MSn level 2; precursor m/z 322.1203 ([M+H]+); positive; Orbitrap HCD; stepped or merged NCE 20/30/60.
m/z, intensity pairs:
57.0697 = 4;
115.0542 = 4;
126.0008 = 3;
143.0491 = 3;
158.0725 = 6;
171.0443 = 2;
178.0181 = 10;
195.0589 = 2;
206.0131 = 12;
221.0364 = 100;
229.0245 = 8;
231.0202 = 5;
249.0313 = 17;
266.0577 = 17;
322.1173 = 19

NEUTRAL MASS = 321.1132
PRECURSOR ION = C17H21ClNO3+
FORMULA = C17H20ClNO3
SMILES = COc1ccc(-c2ccc(CNCC3CCCO3)o2)cc1Cl
